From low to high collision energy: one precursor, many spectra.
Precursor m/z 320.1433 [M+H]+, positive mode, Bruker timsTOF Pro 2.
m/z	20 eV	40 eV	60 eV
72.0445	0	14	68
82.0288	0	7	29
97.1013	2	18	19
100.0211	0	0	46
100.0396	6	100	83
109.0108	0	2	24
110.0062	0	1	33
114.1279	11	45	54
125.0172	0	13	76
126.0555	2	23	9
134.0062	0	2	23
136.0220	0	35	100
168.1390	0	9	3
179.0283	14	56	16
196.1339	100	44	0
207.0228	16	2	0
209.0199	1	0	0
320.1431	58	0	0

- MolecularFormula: C16H21N3O2S
- Can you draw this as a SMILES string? C1CCC(C)N(C(=O)CCc2nc(-c3ccsc3)no2)C1C
